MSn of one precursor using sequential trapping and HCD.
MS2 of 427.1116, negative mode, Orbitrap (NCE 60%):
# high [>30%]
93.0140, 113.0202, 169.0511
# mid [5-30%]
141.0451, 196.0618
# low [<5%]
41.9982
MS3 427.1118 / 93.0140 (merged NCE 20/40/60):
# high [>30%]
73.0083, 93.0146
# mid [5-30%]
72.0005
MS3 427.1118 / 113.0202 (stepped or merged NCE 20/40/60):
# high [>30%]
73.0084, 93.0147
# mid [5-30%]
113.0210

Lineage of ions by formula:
C23H13F2N6O-, minus C17H11FN6O gives C6H2F-
C23H13F2N6O-, minus C17H10N6O gives C6H3F2-
1. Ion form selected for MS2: [M-H]-
2. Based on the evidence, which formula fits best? C23H14F2N6O
3. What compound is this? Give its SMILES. O=C(Nc1cccc(-c2ccc3nnc(-c4ccncc4)n3n2)c1)c1c(F)cccc1F
